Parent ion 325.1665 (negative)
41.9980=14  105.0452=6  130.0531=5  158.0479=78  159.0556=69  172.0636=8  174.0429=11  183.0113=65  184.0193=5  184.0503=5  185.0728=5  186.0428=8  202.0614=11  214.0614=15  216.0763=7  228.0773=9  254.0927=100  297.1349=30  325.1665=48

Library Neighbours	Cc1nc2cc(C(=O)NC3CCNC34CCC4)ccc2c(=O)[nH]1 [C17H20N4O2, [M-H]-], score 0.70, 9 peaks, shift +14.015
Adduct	[M-H]-
Neutral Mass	326.1743
Candidate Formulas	C18H22N4O2 (-1.5 ppm), C11H19FN10O (+3.2 ppm), C15H28F2O3S (+3.2 ppm); 17 CHNOPSFCl formulas within 5 ppm
Formula	C18H22N4O2
Fragments	297.1349 C16H17N4O2-, 254.0927 C14H12N3O2-, 214.0614 C11H8N3O2-, 202.0614 C10H8N3O2-, 174.0429 C9H6N2O2-, 159.0556 C9H7N2O-, 158.0479 C9H6N2O-, 41.9980 CNO-
Diagnostic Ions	41.9980 = cyanate
Rdbe	10
Groups	amide, tertiary amine, pyridine, pyrrolidine
Smiles	Cc1ccc2c(=O)c(C(=O)N3CCC(N4CCCC4)C3)c[nH]c2n1
Instrument	Orbitrap ID-X
Collision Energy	NCE 60
